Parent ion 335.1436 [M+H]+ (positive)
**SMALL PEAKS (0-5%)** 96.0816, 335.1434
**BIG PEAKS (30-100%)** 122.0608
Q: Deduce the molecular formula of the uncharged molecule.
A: C17H22N2O3S
Q: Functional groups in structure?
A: amide; sulfone; benzene ring
Q: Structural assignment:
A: c1cc(C)ccc1S(=O)(=O)CC(C)NC(=O)c1ccc(C)n1C
Q: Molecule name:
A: 1,5-dimethyl-N-[1-(4-methylbenzenesulfonyl)propan-2-yl]-1H-pyrrole-2-carboxamide
Q: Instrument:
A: Bruker timsTOF Pro 2
Q: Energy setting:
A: 20 eV
Q: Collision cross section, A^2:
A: 180.0
